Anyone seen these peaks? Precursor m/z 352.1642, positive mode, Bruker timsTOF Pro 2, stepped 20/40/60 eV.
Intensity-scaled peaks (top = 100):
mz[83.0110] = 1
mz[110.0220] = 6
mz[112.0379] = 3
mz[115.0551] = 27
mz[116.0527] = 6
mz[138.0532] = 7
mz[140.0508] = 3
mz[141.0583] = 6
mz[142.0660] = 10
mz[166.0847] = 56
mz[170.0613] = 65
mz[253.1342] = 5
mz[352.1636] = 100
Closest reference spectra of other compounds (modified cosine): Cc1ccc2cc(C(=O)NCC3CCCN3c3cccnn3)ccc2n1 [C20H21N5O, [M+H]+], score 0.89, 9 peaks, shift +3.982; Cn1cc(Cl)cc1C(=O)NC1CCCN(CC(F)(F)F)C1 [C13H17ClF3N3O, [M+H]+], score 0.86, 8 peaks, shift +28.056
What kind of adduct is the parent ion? [M+H]+
Give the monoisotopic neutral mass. 351.1558
What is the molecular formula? C18H20F3N3O
Which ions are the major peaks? 170.0613 C11H8NO+, 166.0847 C7H11F3N+, 138.0532 C5H7F3N+
Putative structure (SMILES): N#CC1(c2ccc(C(=O)NC3CCCN(CC(F)(F)F)C3)cc2)CC1
